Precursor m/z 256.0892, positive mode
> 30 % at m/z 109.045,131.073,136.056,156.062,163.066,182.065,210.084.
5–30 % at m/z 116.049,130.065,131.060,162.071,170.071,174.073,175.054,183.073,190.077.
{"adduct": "[M+H]+", "neutral_mass": "255.0819", "formula": "C11H11F2N3O2", "fragments": "210.084 C10H10F2N3+, 190.077 C10H9FN3+, 170.071 C10H8N3+, 163.066 C9H8FN2+, 131.060 C8H7N2+", "smiles": "Cc1cc(C(F)F)c2c(C)nn(CC(=O)O)c2n1", "instrument": "Orbitrap ID-X", "collision_energy": "NCE 60%"}
